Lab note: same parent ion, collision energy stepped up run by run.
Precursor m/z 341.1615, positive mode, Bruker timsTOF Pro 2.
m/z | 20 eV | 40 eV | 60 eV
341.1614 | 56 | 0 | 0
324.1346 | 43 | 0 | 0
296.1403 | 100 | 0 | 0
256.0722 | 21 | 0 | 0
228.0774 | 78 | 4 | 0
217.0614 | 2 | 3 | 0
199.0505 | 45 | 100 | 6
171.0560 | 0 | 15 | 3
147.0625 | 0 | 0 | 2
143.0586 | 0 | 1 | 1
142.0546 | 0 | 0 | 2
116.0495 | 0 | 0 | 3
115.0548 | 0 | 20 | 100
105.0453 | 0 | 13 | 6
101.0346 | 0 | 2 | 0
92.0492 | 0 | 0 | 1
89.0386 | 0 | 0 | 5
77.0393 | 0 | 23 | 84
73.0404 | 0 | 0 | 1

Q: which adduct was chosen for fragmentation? [M+H]+
Which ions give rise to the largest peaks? 324.1346 C18H18N3O3+; 296.1403 C17H18N3O2+; 256.0722 C13H10N3O3+; 228.0774 C12H10N3O2+; 199.0505 C11H7N2O2+; 171.0560 C10H7N2O+; 105.0453 C6H5N2+; 77.0393 C6H5+
Formula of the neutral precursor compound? C18H20N4O3
Molecular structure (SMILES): NC(=O)CN(C(=O)c1ccc(=O)n(-c2ccccc2)n1)C1CCCC1
